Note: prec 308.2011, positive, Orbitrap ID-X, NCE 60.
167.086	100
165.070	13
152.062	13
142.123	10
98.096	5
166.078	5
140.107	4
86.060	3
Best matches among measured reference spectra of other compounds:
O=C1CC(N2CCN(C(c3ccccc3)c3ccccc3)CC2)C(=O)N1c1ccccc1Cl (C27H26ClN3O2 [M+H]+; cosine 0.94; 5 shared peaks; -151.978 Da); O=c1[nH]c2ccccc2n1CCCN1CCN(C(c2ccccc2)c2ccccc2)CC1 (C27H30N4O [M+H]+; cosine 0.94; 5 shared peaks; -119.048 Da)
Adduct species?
[M+H]+
Possible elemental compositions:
C13H27ClFN5 (-0.3 ppm), C21H25NO (+0.7 ppm), C18H26FNO2 (-3.0 ppm), C16H25F4N (+4.9 ppm); 6 CHNOPSFCl formulas within 5 ppm
Molecular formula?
C21H25NO
Which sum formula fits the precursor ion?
C21H26NO+
SMILES:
CN1C2CCC1CC(OC(c1ccccc1)c1ccccc1)C2
Which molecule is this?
benztropine
